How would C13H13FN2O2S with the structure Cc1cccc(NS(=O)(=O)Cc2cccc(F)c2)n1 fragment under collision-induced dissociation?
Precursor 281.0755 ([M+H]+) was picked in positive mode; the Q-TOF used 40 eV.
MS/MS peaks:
83.029 8
108.069 4
109.045 100 C7H6F+
155.028 2
CCS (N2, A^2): 152.3
